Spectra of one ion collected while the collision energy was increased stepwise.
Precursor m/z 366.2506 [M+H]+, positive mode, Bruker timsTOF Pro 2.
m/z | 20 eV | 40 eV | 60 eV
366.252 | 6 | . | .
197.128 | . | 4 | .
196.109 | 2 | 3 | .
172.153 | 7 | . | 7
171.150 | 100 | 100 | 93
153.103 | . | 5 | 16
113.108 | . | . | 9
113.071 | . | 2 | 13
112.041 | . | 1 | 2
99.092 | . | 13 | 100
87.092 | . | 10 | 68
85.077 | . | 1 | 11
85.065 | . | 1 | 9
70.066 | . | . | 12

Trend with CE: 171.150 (C9H19N2O+) dominant early, 99.092 (C5H11N2+) dominant late.
Fragments: 171.150 C9H19N2O+; 153.103 C8H13N2O+; 113.071 C5H9N2O+; 99.092 C5H11N2+; 87.092 C4H11N2+; 85.077 C4H9N2+; 70.066 C4H8N+
Formula: C18H31N5O3
Smiles: CC(C)c1noc(CCCNC(=O)N2CCN(C3CCOCC3)CC2)n1
